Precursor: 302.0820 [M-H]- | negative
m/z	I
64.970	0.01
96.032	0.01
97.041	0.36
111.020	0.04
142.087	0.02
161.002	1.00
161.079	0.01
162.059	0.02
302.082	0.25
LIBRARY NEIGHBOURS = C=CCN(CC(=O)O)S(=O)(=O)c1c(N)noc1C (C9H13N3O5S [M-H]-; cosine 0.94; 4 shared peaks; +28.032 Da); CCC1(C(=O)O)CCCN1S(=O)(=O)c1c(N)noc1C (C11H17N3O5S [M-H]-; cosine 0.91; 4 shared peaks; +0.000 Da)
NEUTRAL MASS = 303.0889
CANDIDATE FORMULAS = C11H17N3O5S (+1.3 ppm), C10H19ClFNO6 (+2.6 ppm), C9H14ClF4N5 (+6.2 ppm), C9H14FN7O2S (-6.9 ppm); 55 CHNOPSFCl formulas within 10 ppm
FORMULA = C11H17N3O5S
FRAGMENTS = 161.002 C4H5N2O3S-, 97.041 C4H5N2O-
GROUPS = carboxylic acid; sulfonamide; pyrrolidine
SMILES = Cc1onc(N)c1S(=O)(=O)N1C(C(=O)O)CCC1(C)C
NAME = 1-[(3-amino-5-methyl-1,2-oxazol-4-yl)sulfonyl]-5,5-dimethylpyrrolidine-2-carboxylic acid
INSTRUMENT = Bruker timsTOF Pro 2
COLLISION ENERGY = stepped 20/40/60 eV
CCS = 161.7
